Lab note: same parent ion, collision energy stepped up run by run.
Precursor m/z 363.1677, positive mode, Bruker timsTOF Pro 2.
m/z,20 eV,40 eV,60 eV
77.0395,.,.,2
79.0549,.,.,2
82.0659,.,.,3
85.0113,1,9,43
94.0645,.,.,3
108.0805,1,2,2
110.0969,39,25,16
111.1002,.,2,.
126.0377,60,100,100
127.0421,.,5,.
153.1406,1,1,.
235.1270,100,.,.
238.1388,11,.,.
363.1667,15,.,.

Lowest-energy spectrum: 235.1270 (C13H19N2S+) on top. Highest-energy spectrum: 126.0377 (C6H8NS+) on top.
adduct: [M+H]+
fragments: 238.1388 C12H20N3S+; 235.1270 C13H19N2S+; 126.0377 C6H8NS+; 110.0969 C7H12N+
formula: C18H26N4S2
smiles: C1CC2(CCN1Cc1sc(C)nc1C)CC2N(C)Cc1nccs1
